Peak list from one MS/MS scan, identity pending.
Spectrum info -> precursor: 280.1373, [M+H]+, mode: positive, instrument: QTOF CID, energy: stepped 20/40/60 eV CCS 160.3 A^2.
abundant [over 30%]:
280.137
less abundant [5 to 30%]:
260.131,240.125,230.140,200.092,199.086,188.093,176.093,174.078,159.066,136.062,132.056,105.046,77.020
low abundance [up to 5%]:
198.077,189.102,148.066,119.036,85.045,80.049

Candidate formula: C13H15F2N5. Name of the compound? 9-cyclopropyl-N-[(2,2-difluoro-1-methylcyclopropyl)methyl]-9H-purin-6-amine. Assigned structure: CC1(CNc2ncnc3c2ncn3C2CC2)CC1(F)F.
